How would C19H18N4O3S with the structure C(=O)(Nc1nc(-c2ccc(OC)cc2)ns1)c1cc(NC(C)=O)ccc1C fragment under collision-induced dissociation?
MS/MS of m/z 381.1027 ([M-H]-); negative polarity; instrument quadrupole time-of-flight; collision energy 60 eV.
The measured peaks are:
103.0414;2%,
104.0499;7% C7H6N-,
106.0656;7% C7H8N-,
130.0538;12% C8H6N2-,
131.0616;11% C8H7N2-,
146.0612;57% C9H8NO-,
148.0762;9% C9H10NO-,
155.0481;2%,
159.0438;6% C10H7O2-,
173.0591;12%,
173.0714;10%,
174.0644;88%,
186.0318;2%,
198.0677;2%,
216.0776;100%
